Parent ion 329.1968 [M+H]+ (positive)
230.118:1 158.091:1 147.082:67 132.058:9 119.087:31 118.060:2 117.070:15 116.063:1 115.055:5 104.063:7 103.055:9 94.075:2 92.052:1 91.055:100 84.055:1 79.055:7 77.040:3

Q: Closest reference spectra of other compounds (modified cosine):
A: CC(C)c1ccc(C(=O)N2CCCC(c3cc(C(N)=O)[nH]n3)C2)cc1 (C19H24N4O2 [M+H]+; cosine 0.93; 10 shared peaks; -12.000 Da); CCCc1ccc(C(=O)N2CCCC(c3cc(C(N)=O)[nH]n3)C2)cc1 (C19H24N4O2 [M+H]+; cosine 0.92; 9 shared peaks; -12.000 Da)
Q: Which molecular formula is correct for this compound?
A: C18H24N4O2
Q: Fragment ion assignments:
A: 147.082 C10H11O+; 132.058 C7H6N3+; 119.087 C9H11+; 117.070 C9H9+; 104.063 C8H8+; 103.055 C8H7+; 91.055 C7H7+; 79.055 C6H7+
Q: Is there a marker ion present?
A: 91.055 = benzyl/tropylium, 77.040 = phenyl
Q: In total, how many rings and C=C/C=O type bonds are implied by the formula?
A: 9
Q: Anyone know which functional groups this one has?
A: amide, methoxy, benzene ring, pyrrolidine
Q: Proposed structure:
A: n1(C)cnnc1C1CC(OC)CN1C(=O)c1ccc(C(C)C)cc1
Q: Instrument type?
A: Bruker timsTOF Pro 2
Q: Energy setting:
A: 60 eV
Q: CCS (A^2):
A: 186.1
